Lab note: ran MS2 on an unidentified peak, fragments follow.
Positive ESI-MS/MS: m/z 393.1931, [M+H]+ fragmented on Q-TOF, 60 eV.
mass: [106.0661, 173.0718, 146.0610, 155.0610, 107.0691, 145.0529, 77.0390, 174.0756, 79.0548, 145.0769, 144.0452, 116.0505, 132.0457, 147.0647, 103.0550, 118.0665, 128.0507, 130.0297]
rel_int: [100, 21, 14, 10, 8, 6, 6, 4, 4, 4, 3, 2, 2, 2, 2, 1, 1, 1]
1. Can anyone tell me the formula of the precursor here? C22H25N4O3+
2. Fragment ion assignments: 173.0718 C10H9N2O+, 155.0610 C10H7N2+, 146.0610 C9H8NO+, 145.0769 C9H9N2+, 144.0452 C9H6NO+, 106.0661 C7H8N+, 79.0548 C6H7+, 77.0390 C6H5+
3. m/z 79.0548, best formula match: C6H7+
4. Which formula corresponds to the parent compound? C22H24N4O3
5. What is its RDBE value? 13
6. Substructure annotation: amide; tertiary amine; benzene ring; morpholine
7. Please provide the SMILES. Cn1nc(CC(=O)Nc2ccc(CN3CCOCC3)cc2)c2ccccc2c1=O
8. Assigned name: 2-(3-methyl-4-oxo-3,4-dihydrophthalazin-1-yl)-N-{4-[(morpholin-4-yl)methyl]phenyl}acetamide
